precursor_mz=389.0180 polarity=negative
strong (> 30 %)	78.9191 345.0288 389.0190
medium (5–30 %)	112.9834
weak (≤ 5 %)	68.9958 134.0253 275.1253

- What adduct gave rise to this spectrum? [M-H]-
- Neutral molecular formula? C14H19BrN2O4S
- What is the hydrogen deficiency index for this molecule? 6
- Proposed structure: CN(C)C1CCCN(S(=O)(=O)c2cc(Br)cc(C(=O)O)c2)C1
- Instrument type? Bruker timsTOF Pro 2
- CE: stepped 20/40/60 eV
- Collision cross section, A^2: 180.5
